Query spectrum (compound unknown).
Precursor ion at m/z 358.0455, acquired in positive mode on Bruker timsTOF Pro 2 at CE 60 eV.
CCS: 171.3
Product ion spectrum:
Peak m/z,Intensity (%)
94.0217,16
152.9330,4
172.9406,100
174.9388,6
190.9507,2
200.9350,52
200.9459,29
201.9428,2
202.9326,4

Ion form [M+H]+; neutral M computed as 358.0455 - 1.0073 = 357.0382.
The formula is C15H17BrFNO3 (+1.8 ppm, RDBE 7).
Top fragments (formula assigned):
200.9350 C7H3BrFO+, loss of C8H15NO2
172.9406 C6H3BrF+, loss of C9H15NO3
152.9330 C6H2Br+, loss of C9H16FNO3
94.0217 C6H3F+, loss of C9H15BrNO3
The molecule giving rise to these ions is C1C(CCC(=O)O)CCCN1C(=O)c1ccc(Br)c(F)c1 (C15H17BrFNO3).
